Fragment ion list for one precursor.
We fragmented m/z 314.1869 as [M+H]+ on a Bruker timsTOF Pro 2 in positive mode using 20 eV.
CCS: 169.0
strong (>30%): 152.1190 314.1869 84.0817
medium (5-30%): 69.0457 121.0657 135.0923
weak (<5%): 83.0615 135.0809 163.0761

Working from [M+H]+: M = 314.1869 - 1.0073 = 313.1796 Da.
Candidates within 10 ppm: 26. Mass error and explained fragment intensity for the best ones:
C11H23N9S -0.3 ppm, 100%
C15H24FN3O3 -1.7 ppm, 100%
C18H23N3O2 +1.9 ppm, 100%
C8H21F2N9O2 +3.2 ppm, 100%
C13H24ClN7 +4.6 ppm, 100%
On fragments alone C18H23N3O2 and C11H23N9S are a draw. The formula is C18H23N3O2 (+1.9 ppm, RDBE 9).
Product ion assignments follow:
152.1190 C8H14N3+, loss of C10H10O2
135.0923 C8H11N2+, loss of C10H13NO2
121.0657 C8H9O+, loss of C10H15N3O
84.0817 C5H10N+, loss of C13H14N2O2; tetrahydropyridinium (piperidine type)
69.0457 C3H5N2+, loss of C15H19NO2
Substructure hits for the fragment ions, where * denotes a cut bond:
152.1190 *N1CCCCC1c1ncc[nH]1
135.0923 *CCCCC(*)c1ncc[nH]1
121.0657 *Cc1ccccc1OC
84.0817 *C1CCCCN1*
Candidate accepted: COc1ccccc1CCC(=O)N1CCCCC1c1ncc[nH]1, C18H23N3O2.
